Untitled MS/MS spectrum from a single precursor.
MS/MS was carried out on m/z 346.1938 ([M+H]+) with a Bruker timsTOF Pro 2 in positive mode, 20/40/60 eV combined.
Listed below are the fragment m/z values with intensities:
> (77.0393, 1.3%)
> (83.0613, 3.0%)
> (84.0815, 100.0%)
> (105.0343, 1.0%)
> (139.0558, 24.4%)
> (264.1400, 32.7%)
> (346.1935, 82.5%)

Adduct [M+H]+ -> M = 346.1938 - 1.0073 = 345.1865 Da
Elemental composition C19H24FN3O2 (+3.7 ppm, RDBE 9), picked from 37 formulas within 10 ppm.
Observed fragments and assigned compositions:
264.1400 C15H19FNO2+, loss of C4H6N2
139.0558 C8H8FO+, loss of C11H17N3O
84.0815 C5H10N+, loss of C14H15FN2O2; tetrahydropyridinium (piperidine type)
83.0613 C4H7N2+, loss of C15H18FNO2
The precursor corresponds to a C19H24FN3O2 species with structure COc1ccc(CCC(=O)N2CCCC(n3ccnc3C)C2)cc1F.
